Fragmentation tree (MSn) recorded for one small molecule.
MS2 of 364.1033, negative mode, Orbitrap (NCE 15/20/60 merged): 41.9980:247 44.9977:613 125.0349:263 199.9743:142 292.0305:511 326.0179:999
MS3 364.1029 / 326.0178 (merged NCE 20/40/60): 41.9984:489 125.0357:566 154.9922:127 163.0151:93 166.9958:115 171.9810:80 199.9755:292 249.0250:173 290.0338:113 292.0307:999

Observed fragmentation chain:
C18H17ClF2N3O-, minus H10N2 gives C18H7ClF2NO-
What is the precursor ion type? [M+Cl]-. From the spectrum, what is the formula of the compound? C18H17F2N3O. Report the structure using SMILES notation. CC(C)n1nc(CNC(=O)c2ccc(F)c(F)c2)c2ccccc21. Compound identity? 3,4-DIFLUORO-N-{[1-(PROPAN-2-YL)-1H-INDAZOL-3-YL]METHYL}BENZAMIDE.
